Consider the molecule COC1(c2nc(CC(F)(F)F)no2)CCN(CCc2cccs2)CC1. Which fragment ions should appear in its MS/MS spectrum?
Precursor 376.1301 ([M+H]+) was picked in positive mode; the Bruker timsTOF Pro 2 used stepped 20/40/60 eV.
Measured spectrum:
| m/z | Abund [%] | ion |
| :-: | :-: | :-: |
| 67.055 | 2 | C5H7+ |
| 77.039 | 8 |  |
| 111.027 | 71 | C6H7S+ |
| 205.059 | 12 | C8H8F3N2O+ |
| 224.111 | 5 |  |
| 234.086 | 7 | C9H11F3N3O+ |
| 246.085 | 3 | C10H11F3N3O+ |
| 248.101 | 4 | C10H13F3N3O+ |
| 278.112 | 39 |  |
| 344.105 | 12 | C15H17F3N3OS+ |
| 376.131 | 100 | C16H21F3N3O2S+ |
